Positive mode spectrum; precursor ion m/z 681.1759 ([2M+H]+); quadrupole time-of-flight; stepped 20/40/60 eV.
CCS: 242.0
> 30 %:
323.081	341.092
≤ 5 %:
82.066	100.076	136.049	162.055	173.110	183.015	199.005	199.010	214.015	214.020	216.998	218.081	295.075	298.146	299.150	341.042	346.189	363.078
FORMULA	C13H16N4O5S
GROUPS	carboxylic acid; methoxy; sulfonamide; benzene ring
SMILES	CCn1cc(CNS(=O)(=O)c2ccc(OC)c(C(=O)O)c2)nn1
